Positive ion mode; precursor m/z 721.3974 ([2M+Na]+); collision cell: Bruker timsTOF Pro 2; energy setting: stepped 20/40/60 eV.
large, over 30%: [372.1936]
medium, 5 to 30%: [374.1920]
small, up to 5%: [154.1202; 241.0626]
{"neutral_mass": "349.2035", "formula": "C15H31N3O4S", "smiles": "CCC(CC)C(O)CNC(=O)NCC1CCN(S(C)(=O)=O)CC1", "name": "3-(3-ethyl-2-hydroxypentyl)-1-[(1-methanesulfonylpiperidin-4-yl)methyl]urea"}
